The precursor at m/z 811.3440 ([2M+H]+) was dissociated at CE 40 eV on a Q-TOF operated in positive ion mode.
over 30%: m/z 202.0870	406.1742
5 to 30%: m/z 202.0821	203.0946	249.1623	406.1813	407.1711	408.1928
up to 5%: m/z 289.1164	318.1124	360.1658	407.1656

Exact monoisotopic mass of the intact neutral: 405.1689. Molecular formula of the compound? C23H23N3O4. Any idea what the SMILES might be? O=C(NC(Cc1c[nH]c2ccccc12)C(=O)O)c1ccc(N2CCCCC2=O)cc1. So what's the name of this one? (2S)-3-(1H-indol-3-yl)-2-{[4-(2-oxopiperidin-1-yl)phenyl]formamido}propanoic acid.
